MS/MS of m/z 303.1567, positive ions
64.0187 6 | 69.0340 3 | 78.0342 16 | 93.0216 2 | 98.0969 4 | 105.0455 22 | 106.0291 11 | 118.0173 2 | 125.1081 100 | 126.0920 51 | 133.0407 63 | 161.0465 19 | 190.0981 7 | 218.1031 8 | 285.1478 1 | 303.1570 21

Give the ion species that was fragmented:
[M+H]+
Molecular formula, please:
C14H18N6O2
For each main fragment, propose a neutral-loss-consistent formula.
218.1031 C10H12N5O+, 161.0465 C7H5N4O+, 133.0407 C7H5N2O+, 126.0920 C7H12NO+, 125.1081 C7H13N2+, 106.0291 C6H4NO+, 105.0455 C6H5N2+, 78.0342 C5H4N+
Compound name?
3-methyl-N-[1-(2-oxopyrrolidin-1-yl)propan-2-yl]-3H-[1,2,3]triazolo[4,5-b]pyridine-6-carboxamide
Structure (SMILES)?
CC(CN1CCCC1=O)NC(=O)c1cnc2c(c1)nnn2C
Instrument:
Bruker timsTOF Pro 2
CE:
stepped 20/40/60 eV
CCS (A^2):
173.8
